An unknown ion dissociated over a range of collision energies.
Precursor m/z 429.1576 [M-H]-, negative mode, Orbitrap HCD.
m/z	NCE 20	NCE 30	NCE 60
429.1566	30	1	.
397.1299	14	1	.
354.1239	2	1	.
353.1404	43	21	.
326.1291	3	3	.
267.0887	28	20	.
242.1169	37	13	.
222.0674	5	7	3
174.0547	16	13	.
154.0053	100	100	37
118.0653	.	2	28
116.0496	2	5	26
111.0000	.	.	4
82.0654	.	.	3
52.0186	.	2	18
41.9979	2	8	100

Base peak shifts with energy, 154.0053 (C7H5ClNO-) first, then 41.9979 (CNO-) at the top of the ramp.
{"formula": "C23H27ClN2O4", "smiles": "COC(=O)C(Cc1ccccc1)NC(=O)C(CC(C)C)NC(=O)c1ccc(Cl)cc1"}
